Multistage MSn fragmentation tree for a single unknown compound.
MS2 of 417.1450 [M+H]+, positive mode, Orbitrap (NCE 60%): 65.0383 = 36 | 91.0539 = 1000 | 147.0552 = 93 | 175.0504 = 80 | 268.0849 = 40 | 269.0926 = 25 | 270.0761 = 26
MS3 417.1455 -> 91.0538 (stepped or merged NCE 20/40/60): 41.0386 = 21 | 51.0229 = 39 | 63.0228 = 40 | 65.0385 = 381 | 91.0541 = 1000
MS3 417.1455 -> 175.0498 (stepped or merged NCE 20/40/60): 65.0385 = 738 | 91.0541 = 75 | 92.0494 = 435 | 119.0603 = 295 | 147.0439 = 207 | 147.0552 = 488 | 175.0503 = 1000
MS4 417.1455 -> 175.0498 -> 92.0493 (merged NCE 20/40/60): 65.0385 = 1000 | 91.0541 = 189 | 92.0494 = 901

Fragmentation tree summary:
C24H21N2O5+ -(C17H14N2O5)-> C7H7+
C24H21N2O5+ -(C15H14O3)-> C9H7N2O2+
{"formula": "C24H20N2O5", "class": "Pyrazoles", "smiles": "COC(=O)c1ccc(Oc2cn[nH]c2-c2ccc(OCc3ccccc3)cc2O)cc1", "name": "methyl 4-({3-[4-(benzyloxy)-2-hydroxyphenyl]-1H-pyrazol-4-yl}oxy)benzoate"}
